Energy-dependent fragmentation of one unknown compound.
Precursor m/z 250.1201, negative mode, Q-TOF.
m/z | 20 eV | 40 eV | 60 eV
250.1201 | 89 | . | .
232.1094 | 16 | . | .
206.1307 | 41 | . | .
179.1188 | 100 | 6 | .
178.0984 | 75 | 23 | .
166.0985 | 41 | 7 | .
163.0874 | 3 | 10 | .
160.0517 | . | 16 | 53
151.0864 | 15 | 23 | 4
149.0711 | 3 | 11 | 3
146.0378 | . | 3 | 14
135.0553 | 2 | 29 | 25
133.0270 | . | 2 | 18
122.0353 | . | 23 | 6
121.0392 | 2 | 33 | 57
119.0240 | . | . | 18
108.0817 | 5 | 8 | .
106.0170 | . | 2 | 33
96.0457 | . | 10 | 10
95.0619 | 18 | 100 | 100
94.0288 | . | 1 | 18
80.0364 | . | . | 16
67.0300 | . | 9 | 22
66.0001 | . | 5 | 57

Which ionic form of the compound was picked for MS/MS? [M-H]-
Based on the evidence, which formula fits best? C12H17N3O3
SMILES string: CCn1cc(C(=O)N(C2CC2)C(C)C(=O)O)cn1
